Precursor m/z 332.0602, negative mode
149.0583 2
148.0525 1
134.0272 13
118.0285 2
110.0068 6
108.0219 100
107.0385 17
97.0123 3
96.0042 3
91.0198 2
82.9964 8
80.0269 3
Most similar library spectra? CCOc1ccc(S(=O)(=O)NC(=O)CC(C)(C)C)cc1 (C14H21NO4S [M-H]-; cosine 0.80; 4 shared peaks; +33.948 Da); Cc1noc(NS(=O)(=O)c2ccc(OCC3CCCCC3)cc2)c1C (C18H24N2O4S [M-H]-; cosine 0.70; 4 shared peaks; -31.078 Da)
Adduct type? [M-H]-
Possible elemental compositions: C16H15NO5S (+1.1 ppm), C10H17F2NO7S (-5.7 ppm), C11H19Cl2F2N3S (+9.0 ppm); 79 CHNOPSFCl formulas within 10 ppm
Top-ranked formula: C16H15NO5S
Identify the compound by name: 5-{[(3-methyl-2,3-dihydro-1,4-benzodioxin-2-yl)formamido]methyl}thiophene-2-carboxylic acid
Structural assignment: c12ccccc1OC(C)C(C(=O)NCc1ccc(C(=O)O)s1)O2
MS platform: Bruker timsTOF Pro 2
Which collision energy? 60 eV
CCS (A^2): 170.9
